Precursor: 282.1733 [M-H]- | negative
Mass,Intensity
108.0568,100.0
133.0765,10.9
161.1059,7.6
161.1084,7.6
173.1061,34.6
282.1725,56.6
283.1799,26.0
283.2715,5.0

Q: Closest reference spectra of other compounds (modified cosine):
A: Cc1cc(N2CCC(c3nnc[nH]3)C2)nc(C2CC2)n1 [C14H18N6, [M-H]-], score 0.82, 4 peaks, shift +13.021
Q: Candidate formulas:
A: C13H22FN5O (-0.9 ppm), C16H21N5 (+3.1 ppm), C15H26ClN3 (-3.4 ppm), C10H23F2N5O2 (-5.0 ppm); 11 CHNOPSFCl formulas within 10 ppm
Q: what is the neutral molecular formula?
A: C16H21N5
Q: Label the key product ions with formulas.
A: 161.1084 C10H13N2-; 133.0765 C8H9N2-; 108.0568 C5H6N3-
Q: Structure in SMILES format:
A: Cc1cc(N2CCCC2c2nc3c([nH]2)CCCC3)ncn1
Q: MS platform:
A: Bruker timsTOF Pro 2
Q: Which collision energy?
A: 20 eV
Q: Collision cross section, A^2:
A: 172.5
